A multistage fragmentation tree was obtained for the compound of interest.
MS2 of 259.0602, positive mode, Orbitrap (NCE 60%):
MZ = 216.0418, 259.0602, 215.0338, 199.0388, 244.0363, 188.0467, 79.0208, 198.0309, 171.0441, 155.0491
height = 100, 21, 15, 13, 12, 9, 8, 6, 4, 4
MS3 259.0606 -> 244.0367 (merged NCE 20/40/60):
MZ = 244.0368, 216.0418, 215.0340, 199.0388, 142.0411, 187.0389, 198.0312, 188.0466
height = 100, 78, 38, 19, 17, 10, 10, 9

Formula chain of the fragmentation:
C14H11O5+ -(CH3)-> C13H8O5+
Adduct: [M+H]+
Formula: C14H10O5
Name: Gentisin
Smiles: COc1cc(O)c2c(=O)c3cc(O)ccc3oc2c1
Main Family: Gentianaceae
